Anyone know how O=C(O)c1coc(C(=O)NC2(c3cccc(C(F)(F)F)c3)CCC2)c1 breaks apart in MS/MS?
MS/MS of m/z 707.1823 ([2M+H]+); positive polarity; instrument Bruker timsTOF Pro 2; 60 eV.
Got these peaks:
156.029 (100) "C6H6NO4+"
199.073 (78) "C11H10F3+"
139.002 (15) "C6H3O4+"
179.067 (10) "C11H9F2+"
171.044 (8)
200.083 (3)
130.077 (2) "C10H10+"
177.052 (2)
